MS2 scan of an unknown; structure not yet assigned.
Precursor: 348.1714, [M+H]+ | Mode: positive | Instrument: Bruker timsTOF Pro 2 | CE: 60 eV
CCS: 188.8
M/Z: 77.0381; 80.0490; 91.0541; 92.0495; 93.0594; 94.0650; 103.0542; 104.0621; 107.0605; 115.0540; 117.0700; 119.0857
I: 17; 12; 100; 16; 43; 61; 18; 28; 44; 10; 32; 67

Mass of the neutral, [M+H]+ basis: 348.1714 - 1.0073 = 347.1641 Da
Of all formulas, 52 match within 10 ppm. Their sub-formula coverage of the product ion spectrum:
C14H21N9S +0.2 ppm, 90%
C16H24F3N3S -0.5 ppm, 90%
C21H21N3O2 +2.2 ppm, 90%
C16H22ClN7 +4.6 ppm, 90%
C16H19F2N7 -8.3 ppm, 90%
NOTE: C21H21N3O2 and C14H21N9S tie on coverage -> reporting C21H21N3O2 (+2.2 ppm, RDBE 13)
Fragment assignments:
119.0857 C9H11+, loss of C12H11N3O2
107.0605 C6H7N2+, loss of C15H15NO2
94.0650 C6H8N+, loss of C15H14N2O2
93.0594 C6H7N+, loss of C15H15N2O2
91.0541 C7H7+, loss of C14H15N3O2; benzyl/tropylium
Parts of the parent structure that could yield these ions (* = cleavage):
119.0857 *Cc1ccc(CC)cc1
107.0605 *N(*)Cc1cccnc1
94.0650 *Cc1cccnc1
93.0594 *Cc1cccnc1
Pretty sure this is N-[(4-ethylphenyl)methyl]-2-oxo-N-[(pyridin-3-yl)methyl]-1,2-dihydropyridine-4-carboxamide, C21H21N3O2, SMILES CCc1ccc(CN(Cc2cccnc2)C(=O)c2cc[nH]c(=O)c2)cc1.
